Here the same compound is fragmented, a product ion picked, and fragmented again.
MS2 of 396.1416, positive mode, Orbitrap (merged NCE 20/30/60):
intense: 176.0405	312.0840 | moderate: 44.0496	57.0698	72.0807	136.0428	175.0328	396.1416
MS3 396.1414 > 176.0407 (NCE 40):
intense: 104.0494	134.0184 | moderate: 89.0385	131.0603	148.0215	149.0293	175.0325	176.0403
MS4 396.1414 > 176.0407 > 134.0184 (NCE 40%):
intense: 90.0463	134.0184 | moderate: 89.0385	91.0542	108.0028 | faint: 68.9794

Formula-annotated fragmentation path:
C18H26N3O3S2+ -(C9H18NO3S)-> C9H8N2S+ -(CH2N2)-> C8H6S+
Which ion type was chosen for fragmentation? [M+H]+. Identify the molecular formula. C18H25N3O3S2. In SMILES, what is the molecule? CCC(C)C(=O)Nc1nc(-c2ccc(S(=O)(=O)N(CC)CC)cc2)cs1. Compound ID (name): FASN-IN-1.
